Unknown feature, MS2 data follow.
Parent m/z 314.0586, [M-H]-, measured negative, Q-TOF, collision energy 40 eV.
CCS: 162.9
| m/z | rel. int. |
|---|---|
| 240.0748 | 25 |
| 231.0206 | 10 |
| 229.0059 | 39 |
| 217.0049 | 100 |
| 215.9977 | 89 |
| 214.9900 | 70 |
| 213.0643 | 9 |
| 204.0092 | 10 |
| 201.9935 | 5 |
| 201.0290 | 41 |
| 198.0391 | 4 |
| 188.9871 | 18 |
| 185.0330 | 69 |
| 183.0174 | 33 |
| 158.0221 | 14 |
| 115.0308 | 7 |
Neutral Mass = 315.0653
Precursor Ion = C13H11F3N3OS-
Formula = C13H12F3N3OS
Smiles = FC(F)(F)c1cc(C)nc(SCC(=O)NC2CC2)c1C#N
